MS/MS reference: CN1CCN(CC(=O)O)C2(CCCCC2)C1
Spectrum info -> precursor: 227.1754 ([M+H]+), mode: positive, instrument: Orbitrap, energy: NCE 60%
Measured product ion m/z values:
56.0493 [100] 95.0853 [49] 67.0540 [31] 58.0649 [26] 44.0494 [14] 126.1277 [14] 102.0548 [11] 55.0540 [9] 93.0697 [7] 152.1435 [5] 124.1121 [4] 96.0806 [3] 91.0541 [3] 42.0337 [2] 111.1042 [2]
